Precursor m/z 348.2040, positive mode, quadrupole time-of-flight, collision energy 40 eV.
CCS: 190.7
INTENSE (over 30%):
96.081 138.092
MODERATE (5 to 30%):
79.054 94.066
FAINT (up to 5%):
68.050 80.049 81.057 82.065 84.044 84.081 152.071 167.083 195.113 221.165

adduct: [M+H]+
formula: C17H25N5O3
smiles: COC(=O)c1cn(C2CCN(Cc3ncc(C(C)(C)C)o3)CC2)nn1
